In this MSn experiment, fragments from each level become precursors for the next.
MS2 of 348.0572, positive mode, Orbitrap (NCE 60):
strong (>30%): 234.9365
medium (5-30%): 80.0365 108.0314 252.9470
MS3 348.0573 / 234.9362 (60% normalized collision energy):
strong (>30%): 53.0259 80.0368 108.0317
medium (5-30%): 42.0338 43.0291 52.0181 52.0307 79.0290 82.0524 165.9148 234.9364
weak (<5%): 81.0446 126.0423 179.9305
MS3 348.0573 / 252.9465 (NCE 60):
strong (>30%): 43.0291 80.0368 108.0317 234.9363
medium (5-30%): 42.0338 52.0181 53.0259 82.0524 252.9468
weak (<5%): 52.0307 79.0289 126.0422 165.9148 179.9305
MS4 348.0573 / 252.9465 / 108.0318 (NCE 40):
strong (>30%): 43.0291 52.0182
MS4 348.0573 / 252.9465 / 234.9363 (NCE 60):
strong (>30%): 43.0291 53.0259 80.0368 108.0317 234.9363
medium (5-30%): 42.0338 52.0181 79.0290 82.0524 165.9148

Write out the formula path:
C12H19IN3O+, minus C7H15N gives C5H4IN2O+
{"adduct": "[M+H]+", "formula": "C12H18IN3O", "smiles": "CC1CC(C)CN(C(=O)c2nn(C)cc2I)C1"}
